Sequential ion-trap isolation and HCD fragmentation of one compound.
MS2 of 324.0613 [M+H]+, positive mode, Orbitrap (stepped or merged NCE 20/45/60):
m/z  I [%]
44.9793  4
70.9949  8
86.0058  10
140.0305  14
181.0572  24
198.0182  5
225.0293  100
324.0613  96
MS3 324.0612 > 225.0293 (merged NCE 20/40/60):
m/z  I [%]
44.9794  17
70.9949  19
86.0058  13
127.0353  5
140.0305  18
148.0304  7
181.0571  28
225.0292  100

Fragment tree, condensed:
C14H12F2N3O2S+ -(C4H5NO2)-> C10H7F2N2S+
What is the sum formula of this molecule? C14H11F2N3O2S. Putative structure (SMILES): O=C1CCC(=O)N1Cc1csc(Nc2c(F)cccc2F)n1.
